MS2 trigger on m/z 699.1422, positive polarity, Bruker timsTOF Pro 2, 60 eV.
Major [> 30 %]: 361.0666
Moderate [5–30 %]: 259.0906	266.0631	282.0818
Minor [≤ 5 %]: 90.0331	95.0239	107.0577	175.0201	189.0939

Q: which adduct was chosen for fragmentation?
[2M+Na]+
Deduce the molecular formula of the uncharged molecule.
C15H18N2O3S2
Structural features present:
amide, sulfone, primary amine, benzene ring, pyrrolidine, thiophene
Which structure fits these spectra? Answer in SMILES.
c1cccc2c(CS(C)(=O)=O)c(C(=O)N3CCC(N)C3)sc12
